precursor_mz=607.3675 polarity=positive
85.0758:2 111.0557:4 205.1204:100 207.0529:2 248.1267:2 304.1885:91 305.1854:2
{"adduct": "[2M+H]+", "formula": "C14H21N7O", "smiles": "CC(C)(C)NC(=O)N1CCN(c2ccc3nncn3n2)CC1", "instrument": "Bruker timsTOF Pro 2", "collision_energy": "60 eV", "ccs": "282.8"}
